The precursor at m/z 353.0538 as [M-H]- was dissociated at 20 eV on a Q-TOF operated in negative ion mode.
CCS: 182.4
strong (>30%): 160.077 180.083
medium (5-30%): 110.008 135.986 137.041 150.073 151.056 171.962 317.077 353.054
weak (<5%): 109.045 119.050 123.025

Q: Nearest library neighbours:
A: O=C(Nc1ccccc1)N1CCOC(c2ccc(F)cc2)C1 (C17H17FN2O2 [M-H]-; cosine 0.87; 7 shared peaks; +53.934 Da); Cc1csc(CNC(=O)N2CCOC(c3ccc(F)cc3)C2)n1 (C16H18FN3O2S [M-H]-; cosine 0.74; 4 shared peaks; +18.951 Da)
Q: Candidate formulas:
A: C11H19ClF3O5P (0.0 ppm), C16H16ClFN2O2S (+1.6 ppm), C22H8F2N2O (+1.7 ppm), C8H20ClFN4O4S2 (+3.5 ppm); 144 CHNOPSFCl formulas within 10 ppm
Q: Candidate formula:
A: C16H16ClFN2O2S
Q: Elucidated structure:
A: O=C(NCc1ccc(Cl)s1)N1CCOC(c2ccc(F)cc2)C1
